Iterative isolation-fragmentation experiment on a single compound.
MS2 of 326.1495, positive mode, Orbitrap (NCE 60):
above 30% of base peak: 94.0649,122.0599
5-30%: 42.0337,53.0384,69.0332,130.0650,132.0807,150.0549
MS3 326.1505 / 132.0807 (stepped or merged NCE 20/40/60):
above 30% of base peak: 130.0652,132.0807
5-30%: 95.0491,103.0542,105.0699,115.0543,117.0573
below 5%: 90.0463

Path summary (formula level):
C18H20N3O3+, minus C9H10N2O3 gives C9H10N+
PRECURSOR_TYPE: [M+H]+. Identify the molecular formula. C18H19N3O3. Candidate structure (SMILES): Cc1nc(C2CC2)oc1C(=O)N1Cc2ccccc2CC1C(N)=O.
